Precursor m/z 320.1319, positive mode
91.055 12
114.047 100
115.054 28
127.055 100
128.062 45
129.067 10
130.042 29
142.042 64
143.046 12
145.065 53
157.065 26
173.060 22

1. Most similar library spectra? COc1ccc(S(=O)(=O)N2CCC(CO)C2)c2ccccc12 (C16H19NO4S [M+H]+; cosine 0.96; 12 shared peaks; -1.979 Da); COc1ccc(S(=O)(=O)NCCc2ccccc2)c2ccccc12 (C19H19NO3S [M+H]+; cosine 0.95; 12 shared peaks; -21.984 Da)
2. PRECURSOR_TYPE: [M+H]+
3. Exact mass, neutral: 319.1242
4. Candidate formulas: C17H21NO3S (+1.3 ppm), C12H24F3NOS2 (-1.6 ppm), C14H22FNO4S (-2.3 ppm); 40 CHNOPSFCl formulas within 10 ppm
5. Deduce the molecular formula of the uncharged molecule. C17H21NO3S
6. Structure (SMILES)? COc1ccc(S(=O)(=O)NC2CCCCC2)c2ccccc12
7. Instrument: Bruker timsTOF Pro 2
8. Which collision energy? 60 eV
9. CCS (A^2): 171.6
